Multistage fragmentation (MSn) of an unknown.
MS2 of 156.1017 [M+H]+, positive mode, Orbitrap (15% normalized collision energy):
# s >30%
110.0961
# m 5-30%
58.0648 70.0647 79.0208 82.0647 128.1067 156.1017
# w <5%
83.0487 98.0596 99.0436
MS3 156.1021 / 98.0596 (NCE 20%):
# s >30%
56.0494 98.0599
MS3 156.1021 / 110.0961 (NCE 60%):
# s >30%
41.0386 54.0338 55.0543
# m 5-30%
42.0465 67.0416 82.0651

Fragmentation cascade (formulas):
C8H14NO2+, minus C3H6O gives C5H8NO+
C8H14NO2+, minus CH2O2 gives C7H12N+
formula	C8H13NO2
smiles	O=C(O)C1(NC2CC2)CCC1
